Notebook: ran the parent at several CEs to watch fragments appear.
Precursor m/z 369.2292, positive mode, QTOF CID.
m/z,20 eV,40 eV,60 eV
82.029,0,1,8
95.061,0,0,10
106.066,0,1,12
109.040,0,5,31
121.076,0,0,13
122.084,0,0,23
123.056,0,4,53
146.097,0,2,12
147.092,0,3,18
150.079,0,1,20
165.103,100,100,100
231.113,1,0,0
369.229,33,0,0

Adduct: [M+H]+
Formula: C21H28N4O2
Smiles: CN(C(=O)c1cn(C)nc1C(C)(C)C)C1CCCN(c2ccccc2)C1=O
